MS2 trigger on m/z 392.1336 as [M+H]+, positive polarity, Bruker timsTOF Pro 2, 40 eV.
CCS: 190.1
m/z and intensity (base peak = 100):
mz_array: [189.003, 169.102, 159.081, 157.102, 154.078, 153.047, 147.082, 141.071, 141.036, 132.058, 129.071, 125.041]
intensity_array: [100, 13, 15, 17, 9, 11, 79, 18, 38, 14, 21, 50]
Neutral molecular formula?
C20H22FNO4S
Putative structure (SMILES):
COc1ccc(S(=O)(=O)N2CCC3(CC2)OCCc2ccccc23)cc1F
